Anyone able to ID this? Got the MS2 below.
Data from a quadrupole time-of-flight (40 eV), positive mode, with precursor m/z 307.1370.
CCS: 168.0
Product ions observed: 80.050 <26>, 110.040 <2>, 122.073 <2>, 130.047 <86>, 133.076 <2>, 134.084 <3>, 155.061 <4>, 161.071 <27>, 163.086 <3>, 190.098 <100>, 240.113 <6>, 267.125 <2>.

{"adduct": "[M+H]+", "formula": "C15H16F2N4O", "groups": "lactam, aniline nitrogen, pyridine", "smiles": "O=C1CCCN1c1ccc(NCc2cccn2C(F)F)nc1"}
